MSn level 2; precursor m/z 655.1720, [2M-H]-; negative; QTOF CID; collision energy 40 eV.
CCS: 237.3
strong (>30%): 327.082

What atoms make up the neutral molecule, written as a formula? C14H17FN2O4S. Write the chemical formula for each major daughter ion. 327.082 C14H16FN2O4S-.
